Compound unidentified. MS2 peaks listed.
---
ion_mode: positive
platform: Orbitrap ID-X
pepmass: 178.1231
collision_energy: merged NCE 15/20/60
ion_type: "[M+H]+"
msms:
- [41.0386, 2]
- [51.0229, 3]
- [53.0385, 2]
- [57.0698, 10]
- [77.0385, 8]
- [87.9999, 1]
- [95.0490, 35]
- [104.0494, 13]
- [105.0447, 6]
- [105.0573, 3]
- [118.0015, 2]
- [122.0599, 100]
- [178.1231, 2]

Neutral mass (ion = [M+H]+): 178.1231 - 1.0073 = 177.1158 Da.
5 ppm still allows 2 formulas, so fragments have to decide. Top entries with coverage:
C11H15NO +2.6 ppm, 95%
C8H16FNO2 -3.9 ppm, 6%
C11H15NO accounts for the largest share of fragment intensity and is selected (+2.6 ppm, RDBE 5).
Product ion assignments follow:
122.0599 C7H8NO+, loss of butene (C4H8)
104.0494 C7H6N+, loss of C4H10O
77.0385 C6H5+, loss of C5H11NO; phenyl
57.0698 C4H9+, loss of C7H7NO; butyl cation
Substructure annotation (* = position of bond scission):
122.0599 *[N+]([O-])=Cc1ccccc1
104.0494 *[N+](*)=Cc1ccccc1
77.0385 *c1ccccc1
57.0698 *C(C)(C)C
Assigned: n-tert-butyl-alpha-phenylnitrone / C11H15NO / CC(C)(C)[N+]([O-])=Cc1ccccc1
To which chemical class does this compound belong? Benzene and substituted derivatives
